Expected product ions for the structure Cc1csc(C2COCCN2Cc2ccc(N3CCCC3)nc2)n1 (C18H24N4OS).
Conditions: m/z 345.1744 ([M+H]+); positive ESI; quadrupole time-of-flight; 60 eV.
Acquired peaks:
94.067 708
110.075 75
119.061 874
133.078 999
161.108 541
163.124 749
